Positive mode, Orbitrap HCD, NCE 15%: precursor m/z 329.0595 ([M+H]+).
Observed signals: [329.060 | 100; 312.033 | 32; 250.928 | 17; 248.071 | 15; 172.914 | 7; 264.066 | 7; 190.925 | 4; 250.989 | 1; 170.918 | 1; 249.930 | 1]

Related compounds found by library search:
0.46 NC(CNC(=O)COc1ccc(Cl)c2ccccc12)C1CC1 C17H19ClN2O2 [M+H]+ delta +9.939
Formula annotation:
C16H12N2O4S
Which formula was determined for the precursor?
C16H13N2O4S+
Can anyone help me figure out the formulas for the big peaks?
312.033 C16H10NO4S+, 248.071 C16H10NO2+
Unsaturation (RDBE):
12
Which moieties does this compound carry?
ketone, aniline nitrogen, sulfonamide, benzene ring
Canonical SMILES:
NS(=O)(=O)c1ccc(NC2=CC(=O)c3ccccc3C2=O)cc1
